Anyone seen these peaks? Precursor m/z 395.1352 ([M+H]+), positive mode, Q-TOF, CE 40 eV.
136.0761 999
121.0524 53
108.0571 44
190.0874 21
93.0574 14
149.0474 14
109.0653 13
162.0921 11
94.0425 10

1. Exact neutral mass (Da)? 394.1277
2. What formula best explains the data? C20H18N4O5
3. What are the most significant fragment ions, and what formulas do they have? 136.0761 C8H10NO+
4. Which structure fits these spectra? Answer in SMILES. COc1ccc(N2CC(C(=O)Nc3ccc(-c4noc(=O)[nH]4)cc3)CC2=O)cc1
